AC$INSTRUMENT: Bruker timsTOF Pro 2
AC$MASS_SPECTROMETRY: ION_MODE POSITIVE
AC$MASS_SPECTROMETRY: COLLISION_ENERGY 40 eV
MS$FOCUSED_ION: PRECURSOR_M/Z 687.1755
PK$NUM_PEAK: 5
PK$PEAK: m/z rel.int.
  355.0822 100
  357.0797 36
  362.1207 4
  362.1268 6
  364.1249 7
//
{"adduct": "[2M+Na]+", "formula": "C17H17ClN2O3"}
